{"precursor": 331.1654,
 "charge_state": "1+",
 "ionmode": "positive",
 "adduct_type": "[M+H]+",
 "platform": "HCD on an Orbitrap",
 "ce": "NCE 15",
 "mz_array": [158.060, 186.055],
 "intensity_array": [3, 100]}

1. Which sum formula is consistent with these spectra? C18H22N2O4
2. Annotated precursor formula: C18H23N2O4+
3. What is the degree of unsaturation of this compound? 9
4. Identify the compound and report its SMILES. CCC(CC)(NC(=O)Cn1ccc2ccccc2c1=O)C(=O)OC
